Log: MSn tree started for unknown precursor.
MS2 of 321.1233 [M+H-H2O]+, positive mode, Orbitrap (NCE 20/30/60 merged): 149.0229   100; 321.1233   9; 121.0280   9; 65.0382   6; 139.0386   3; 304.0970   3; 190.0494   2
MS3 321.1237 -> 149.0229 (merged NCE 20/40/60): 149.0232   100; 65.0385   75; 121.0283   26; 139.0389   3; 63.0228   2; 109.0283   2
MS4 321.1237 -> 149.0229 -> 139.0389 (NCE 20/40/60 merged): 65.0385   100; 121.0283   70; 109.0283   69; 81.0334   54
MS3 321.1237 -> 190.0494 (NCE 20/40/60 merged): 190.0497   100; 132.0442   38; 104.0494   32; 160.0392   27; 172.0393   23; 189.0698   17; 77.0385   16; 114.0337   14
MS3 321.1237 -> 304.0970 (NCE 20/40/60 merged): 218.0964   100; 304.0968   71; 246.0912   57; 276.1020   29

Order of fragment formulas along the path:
C19H17N2O3+ -(C11H12N2)-> C8H5O3+
C19H17N2O3+ -(C9H9N)-> C10H8NO3+
C19H17N2O3+ -(H3N)-> C19H14NO3+
formula: C19H18N2O4
smiles: Cn1ccc2cc(C(O)CNC(=O)c3ccc4c(c3)OCO4)ccc21
